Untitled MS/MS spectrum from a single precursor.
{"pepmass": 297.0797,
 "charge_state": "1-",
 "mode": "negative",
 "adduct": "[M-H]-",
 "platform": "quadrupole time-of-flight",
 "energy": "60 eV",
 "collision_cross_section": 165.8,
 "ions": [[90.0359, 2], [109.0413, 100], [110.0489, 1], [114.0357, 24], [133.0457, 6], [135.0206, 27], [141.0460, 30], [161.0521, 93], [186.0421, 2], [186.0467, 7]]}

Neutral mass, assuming [M-H]-: 297.0797 + 1.0073 = 298.0870 Da.
Accurate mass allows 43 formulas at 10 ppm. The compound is C15H11FN4O2 (+1.3 ppm, 12 rings plus double bonds).
Fragments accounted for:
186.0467 C10H5FN3-, loss of C5H5NO2
161.0521 C9H6FN2-, loss of C6H4N2O2
141.0460 C9H5N2-, loss of C6H5FN2O2
135.0206 C6H3N2O2-, loss of C9H7FN2
Structure: O=C(Nc1ncccc1O)c1c[nH]nc1-c1ccccc1F (C15H11FN4O2).
